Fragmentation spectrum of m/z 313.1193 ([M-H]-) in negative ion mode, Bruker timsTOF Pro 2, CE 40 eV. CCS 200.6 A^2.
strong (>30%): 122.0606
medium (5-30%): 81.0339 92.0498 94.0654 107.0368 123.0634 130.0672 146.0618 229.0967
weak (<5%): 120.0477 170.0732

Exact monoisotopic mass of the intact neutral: 314.1267. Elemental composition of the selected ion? C17H17N2O4-. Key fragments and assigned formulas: 146.0618 C9H8NO-; 130.0672 C9H8N-; 122.0606 C7H8NO-; 94.0654 C6H8N-; 92.0498 C6H6N-. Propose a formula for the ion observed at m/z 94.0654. C6H8N-. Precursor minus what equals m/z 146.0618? C8H9NO3. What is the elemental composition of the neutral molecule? C17H18N2O4. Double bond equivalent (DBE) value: 10. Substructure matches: carboxylic acid, amide, benzene ring. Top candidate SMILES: Cc1cc(C)c(C(=O)O)cc1NC(=O)c1oc(C2CC2)nc1C.
